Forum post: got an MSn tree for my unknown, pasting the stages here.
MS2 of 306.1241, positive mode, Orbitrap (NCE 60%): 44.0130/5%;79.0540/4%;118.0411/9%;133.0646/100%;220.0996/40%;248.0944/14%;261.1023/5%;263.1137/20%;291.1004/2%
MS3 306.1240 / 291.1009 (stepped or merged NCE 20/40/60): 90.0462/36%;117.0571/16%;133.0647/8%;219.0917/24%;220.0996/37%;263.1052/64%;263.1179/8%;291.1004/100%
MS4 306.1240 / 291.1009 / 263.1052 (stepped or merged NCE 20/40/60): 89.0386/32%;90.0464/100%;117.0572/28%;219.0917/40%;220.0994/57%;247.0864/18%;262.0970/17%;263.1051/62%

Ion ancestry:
C18H16N3O2+, minus CH3 gives C17H13N3O2+, minus CO gives C16H13N3O+
What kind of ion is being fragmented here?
[M+H]+
What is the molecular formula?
C18H15N3O2
Structure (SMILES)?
c1cc(-c2ccnc(-c3ccc(C(N)=O)cc3)n2)ccc1OC
